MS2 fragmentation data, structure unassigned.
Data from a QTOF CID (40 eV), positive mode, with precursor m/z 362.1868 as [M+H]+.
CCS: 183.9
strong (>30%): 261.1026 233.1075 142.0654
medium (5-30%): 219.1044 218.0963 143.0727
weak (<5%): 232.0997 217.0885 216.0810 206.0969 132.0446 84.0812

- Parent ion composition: C22H24N3O2+
- What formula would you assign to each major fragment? 261.1026 C17H13N2O+, 233.1075 C16H13N2+, 218.0963 C16H12N+, 143.0727 C10H9N+, 142.0654 C10H8N+
- Key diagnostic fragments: 84.0812 = tetrahydropyridinium (piperidine type)
- From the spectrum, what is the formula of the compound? C22H23N3O2
- Functional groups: amide, alcohol, aniline nitrogen, benzene ring, pyridine, piperidine
- Give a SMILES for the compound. O=C(c1cccc(NCc2cnc3ccccc3c2)c1)N1CCCC(O)C1
